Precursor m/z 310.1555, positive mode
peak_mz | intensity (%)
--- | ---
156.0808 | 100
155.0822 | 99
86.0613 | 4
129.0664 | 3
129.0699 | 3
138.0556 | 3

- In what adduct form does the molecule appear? [M+H]+
- Formulas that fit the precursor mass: C18H19N3O2 (+1.6 ppm), C10H20F5N3O2 (+2.1 ppm), C8H17F2N9O2 (+2.9 ppm), C12H21F2N3O4 (-5.8 ppm); 26 CHNOPSFCl formulas within 10 ppm
- Anyone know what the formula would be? C18H19N3O2
- Key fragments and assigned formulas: 156.0808 C11H10N+, 155.0822 C7H11N2O2+
- Putative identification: 5-[({4H,6H,7H-pyrano[3,4-d][1,2]oxazol-3-yl}methyl)amino]-5,6,7,8-tetrahydronaphthalene-2-carbonitrile
- Which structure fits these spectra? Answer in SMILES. N#Cc1ccc2c(c1)CCCC2NCc1noc2c1COCC2
- Which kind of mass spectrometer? Bruker timsTOF Pro 2
- Energy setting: 20 eV
- Collision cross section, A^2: 248.1
